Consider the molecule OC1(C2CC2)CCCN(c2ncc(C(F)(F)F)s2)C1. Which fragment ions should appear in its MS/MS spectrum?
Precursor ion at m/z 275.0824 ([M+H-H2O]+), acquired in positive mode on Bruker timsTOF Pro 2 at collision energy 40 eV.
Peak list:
181.0049	100	C5H4F3N2S+
79.0545	34	C6H7+
153.9936	29	C4H3F3NS+
77.0387	23	C6H5+
219.0200	23	C8H6F3N2S+
233.0355	23	C9H8F3N2S+
217.0173	18	C9H6F3NS+
221.0355	17	C8H8F3N2S+
91.0545	13	C7H7+
206.0174	13
218.0184	13
234.0420	12	C9H9F3N2S+
Collision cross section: 157.5
